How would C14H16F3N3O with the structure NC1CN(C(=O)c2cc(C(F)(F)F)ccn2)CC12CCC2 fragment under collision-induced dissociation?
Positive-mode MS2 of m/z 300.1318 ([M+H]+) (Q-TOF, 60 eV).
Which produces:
peakList:
  75.0042: 0.05
  77.0386: 0.22  # C6H5+
  79.0543: 0.15  # C6H7+
  80.0500: 0.04  # C5H6N+
  81.0700: 0.16  # C6H9+
  82.0645: 0.02  # C5H8N+
  91.0545: 0.13  # C7H7+
  93.0700: 0.03  # C7H9+
  94.0661: 0.02
  126.0155: 0.34  # C6H2F2N+
  146.0217: 1.00  # C6H3F3N+
Ion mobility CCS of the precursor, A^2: 168.2
